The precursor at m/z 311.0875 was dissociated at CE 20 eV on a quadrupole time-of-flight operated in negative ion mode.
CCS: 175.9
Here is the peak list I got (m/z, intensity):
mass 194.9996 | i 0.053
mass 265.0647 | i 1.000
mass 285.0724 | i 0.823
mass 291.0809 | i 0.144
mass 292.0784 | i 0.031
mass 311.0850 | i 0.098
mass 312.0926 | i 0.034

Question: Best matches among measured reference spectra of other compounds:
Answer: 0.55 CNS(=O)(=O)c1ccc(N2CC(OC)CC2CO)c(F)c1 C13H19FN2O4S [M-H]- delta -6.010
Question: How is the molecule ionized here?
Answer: [M-H]-
Question: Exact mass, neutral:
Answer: 312.0944
Question: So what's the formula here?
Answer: C14H17FN2O3S
Question: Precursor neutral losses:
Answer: FH (hydrogen fluoride) to 291.0809; C2H2 (acetylene) to 285.0724
Question: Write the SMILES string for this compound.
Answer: C#CC(C)(CC)NS(=O)(=O)c1ccc(F)c(NC(C)=O)c1
